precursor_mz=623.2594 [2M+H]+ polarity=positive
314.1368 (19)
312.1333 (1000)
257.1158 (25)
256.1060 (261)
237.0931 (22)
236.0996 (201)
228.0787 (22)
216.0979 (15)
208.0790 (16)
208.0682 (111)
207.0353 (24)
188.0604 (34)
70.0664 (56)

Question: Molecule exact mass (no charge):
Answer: 311.1245
Question: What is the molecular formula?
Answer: C15H16F3N3O
Question: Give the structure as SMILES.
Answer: CCC(=O)N1CCC(Nc2cc(C#N)ccc2C(F)(F)F)C1
Question: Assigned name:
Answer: 3-[(1-propanoylpyrrolidin-3-yl)amino]-4-(trifluoromethyl)benzonitrile
Question: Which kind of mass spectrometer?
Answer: Bruker timsTOF Pro 2
Question: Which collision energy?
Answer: stepped 20/40/60 eV
